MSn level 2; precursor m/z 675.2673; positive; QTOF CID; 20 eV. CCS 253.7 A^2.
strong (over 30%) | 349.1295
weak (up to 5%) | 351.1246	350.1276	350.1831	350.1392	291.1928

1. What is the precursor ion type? [2M+Na]+
2. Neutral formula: C16H23ClN2O3
3. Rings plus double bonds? 6
